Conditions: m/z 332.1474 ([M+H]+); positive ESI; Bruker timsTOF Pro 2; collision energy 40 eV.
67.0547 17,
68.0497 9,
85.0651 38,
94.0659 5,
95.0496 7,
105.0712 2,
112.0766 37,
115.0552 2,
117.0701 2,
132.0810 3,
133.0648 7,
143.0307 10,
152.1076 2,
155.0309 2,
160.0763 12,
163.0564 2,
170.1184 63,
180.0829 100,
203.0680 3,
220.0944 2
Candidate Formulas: C16H20F3NO3 (+1.8 ppm), C12H22N5O4P (-2.5 ppm), C11H23F2N3O4S (+7.2 ppm); 49 CHNOPSFCl formulas within 10 ppm
Formula: C16H20F3NO3
Fragments: 170.1184 C9H16NO2+, 112.0766 C6H10NO+, 85.0651 C5H9O+
Groups: amide; benzene ring; trifluoromethyl
Smiles: CC(COc1ccccc1C(F)(F)F)NC(=O)C1CCOCC1
